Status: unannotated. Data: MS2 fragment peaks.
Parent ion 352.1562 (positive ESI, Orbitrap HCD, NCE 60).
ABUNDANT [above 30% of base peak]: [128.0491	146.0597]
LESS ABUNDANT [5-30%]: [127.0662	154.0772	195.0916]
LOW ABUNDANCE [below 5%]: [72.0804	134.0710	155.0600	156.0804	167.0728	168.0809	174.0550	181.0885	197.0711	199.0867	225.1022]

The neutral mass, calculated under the [M+H]+ assumption, is 352.1562 - 1.0073 = 351.1489 Da.
Neutral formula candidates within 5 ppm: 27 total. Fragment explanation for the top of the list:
C19H18FN5O -1.8 ppm, 99%
C18H22FNO5 +2.1 ppm, 88%
C14H21N7O2S +3.4 ppm, 96%
C18H25NO4S -4.3 ppm, 94%
best_formula=C19H18FN5O ppm_error=-1.8 rdbe=13
Working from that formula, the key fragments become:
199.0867 C12H11N2O+, loss of C7H8FN3
195.0916 C13H11N2+, loss of C6H8FN3O
154.0772 C7H9FN3+, loss of C12H10N2O
128.0491 C9H6N+, loss of C10H13FN4O
72.0804 C4H10N+, loss of C15H9FN4O
Fragmentation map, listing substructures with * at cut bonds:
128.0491 *c1nccc2ccccc12
Solution: 1-[4-(5-fluoro-6-methylpyrimidin-4-yl)piperazine-1-carbonyl]isoquinoline (C19H18FN5O), SMILES Cc1ncnc(N2CCN(C(=O)c3nccc4ccccc34)CC2)c1F.
